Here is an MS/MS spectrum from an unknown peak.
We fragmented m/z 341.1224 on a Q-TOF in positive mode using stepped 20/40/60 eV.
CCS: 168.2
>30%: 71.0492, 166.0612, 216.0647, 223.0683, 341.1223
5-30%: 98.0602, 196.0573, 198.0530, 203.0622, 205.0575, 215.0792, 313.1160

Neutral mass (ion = [M+H]+): 341.1224 - 1.0073 = 340.1151 Da.
Candidates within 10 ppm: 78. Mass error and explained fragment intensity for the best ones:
C15H15F3N4O2 +1.2 ppm, 100%
C10H13FN10O3 -1.4 ppm, 71%
C13H12N10O2 +1.9 ppm, 74%
Formula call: C15H15F3N4O2 | +1.2 ppm | RDBE 9
Sub-formulas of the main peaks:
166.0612 C7H8N3O2+, loss of C8H8F3N
71.0492 C4H7O+, loss of C11H9F3N4O
For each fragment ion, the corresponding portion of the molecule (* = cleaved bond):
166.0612 *C(=O)c1cn(C2CCOC2)nn1
71.0492 *C1CCOC1
Conclusion: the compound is Cc1ccc(C(F)(F)F)cc1NC(=O)c1cn(C2CCOC2)nn1, formula C15H15F3N4O2.
